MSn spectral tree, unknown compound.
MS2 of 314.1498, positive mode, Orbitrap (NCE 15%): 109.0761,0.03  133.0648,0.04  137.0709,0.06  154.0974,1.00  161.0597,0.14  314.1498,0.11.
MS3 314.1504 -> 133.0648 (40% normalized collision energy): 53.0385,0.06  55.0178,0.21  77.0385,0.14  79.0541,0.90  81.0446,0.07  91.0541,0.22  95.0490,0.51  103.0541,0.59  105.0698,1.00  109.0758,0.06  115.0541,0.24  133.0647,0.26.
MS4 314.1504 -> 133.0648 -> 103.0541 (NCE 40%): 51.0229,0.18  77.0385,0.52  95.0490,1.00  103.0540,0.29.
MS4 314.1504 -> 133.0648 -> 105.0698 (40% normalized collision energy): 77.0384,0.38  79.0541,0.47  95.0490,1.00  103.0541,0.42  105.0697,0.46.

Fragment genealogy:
C17H20N3O3+ -(C8H11N3O2)-> C9H9O+ -(CH2O)-> C8H7+
C17H20N3O3+ -(C8H11N3O2)-> C9H9O+ -(CO)-> C8H9+
1. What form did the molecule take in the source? [M+H]+
2. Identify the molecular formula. C17H19N3O3
3. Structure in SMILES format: CCn1ccc(CC(=O)NC2CC(C(=O)O)c3ccccc32)n1
